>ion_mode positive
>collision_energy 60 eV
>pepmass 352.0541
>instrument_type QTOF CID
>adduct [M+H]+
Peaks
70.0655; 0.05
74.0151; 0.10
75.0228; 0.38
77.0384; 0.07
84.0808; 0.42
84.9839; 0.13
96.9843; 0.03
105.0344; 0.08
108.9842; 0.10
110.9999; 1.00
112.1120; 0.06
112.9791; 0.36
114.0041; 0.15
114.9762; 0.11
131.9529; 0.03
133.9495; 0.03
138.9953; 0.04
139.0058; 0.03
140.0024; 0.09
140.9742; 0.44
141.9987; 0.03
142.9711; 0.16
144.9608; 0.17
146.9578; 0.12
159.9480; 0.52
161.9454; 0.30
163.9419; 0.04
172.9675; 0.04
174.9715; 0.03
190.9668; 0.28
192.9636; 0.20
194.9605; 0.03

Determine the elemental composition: C14H19Cl2NO3S
Write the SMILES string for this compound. CCC1CCCCN1S(=O)(=O)c1ccc(Cl)c(Cl)c1OC
